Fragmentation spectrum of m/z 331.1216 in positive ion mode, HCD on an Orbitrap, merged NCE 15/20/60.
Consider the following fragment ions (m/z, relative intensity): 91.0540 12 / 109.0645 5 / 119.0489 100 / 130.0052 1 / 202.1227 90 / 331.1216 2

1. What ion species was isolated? [M+H]+
2. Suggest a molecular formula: C18H19ClN2O2
3. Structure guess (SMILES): Cc1ccccc1C(=O)N1CCCC(Oc2ccncc2Cl)C1
